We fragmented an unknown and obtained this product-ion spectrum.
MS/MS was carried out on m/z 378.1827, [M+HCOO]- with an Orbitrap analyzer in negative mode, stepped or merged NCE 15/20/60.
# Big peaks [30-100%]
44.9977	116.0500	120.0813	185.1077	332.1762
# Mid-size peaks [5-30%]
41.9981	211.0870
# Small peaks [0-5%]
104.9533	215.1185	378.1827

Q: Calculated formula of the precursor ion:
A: C22H24N3O3-
Q: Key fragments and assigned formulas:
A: 332.1762 C21H22N3O-; 211.0870 C13H11N2O-; 185.1077 C12H13N2-; 120.0813 C8H10N-; 116.0500 C8H6N-
Q: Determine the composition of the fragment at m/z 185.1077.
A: C12H13N2-
Q: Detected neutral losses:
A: CH2O2 (formic acid from the adduct) to 332.1762
Q: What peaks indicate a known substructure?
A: 41.9981 = cyanate
Q: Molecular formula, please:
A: C21H23N3O
Q: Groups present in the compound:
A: nitrile, urea, benzene ring, pyrrolidine
Q: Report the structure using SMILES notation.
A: c1ccccc1C(C#N)C1CCCN1C(=O)Nc1ccc(CC)cc1
